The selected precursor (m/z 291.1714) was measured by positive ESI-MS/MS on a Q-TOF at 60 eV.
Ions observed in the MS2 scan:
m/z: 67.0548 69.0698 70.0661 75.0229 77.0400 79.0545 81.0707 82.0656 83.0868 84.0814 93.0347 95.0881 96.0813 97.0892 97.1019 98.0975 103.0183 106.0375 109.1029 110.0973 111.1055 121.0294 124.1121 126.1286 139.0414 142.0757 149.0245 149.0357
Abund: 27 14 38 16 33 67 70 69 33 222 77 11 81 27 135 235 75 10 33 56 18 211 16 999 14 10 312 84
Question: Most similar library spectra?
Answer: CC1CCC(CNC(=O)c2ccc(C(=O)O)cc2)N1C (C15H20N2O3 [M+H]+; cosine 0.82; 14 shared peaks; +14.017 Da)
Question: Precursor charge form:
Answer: [M+H]+
Question: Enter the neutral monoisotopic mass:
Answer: 290.1630
Question: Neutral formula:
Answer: C16H22N2O3
Question: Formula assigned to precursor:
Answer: C16H23N2O3+
Question: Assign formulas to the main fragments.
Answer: 149.0245 C8H5O3+, 126.1286 C8H16N+, 121.0294 C7H5O2+, 98.0975 C6H12N+, 84.0814 C5H10N+
Question: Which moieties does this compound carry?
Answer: carboxylic acid; amide; secondary amine; benzene ring
Question: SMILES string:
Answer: C1NCCC(NC(=O)c2ccc(C(=O)O)cc2)CC1(C)C
